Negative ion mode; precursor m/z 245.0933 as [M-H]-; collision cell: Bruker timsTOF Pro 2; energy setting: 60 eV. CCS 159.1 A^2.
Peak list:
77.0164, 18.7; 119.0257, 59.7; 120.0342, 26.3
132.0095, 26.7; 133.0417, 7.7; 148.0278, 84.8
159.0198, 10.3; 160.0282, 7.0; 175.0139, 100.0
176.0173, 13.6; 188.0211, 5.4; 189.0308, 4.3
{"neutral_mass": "246.1004", "fragments": "175.0139 C8H3N2O3-; 160.0282 C8H4N2O2-; 159.0198 C8H3N2O2-; 148.0278 C7H4N2O2-; 133.0417 C7H5N2O-; 132.0095 C7H2NO2-; 120.0342 C6H4N2O-; 119.0257 C6H3N2O-", "formula": "C13H14N2O3", "rdbe": "8", "groups": "amide, benzene ring", "smiles": "C=CCCC(=O)Nc1ccc2c(c1)oc(=O)n2C", "name": "N-(3-methyl-2-oxo-2,3-dihydro-1,3-benzoxazol-6-yl)pent-4-enamide"}
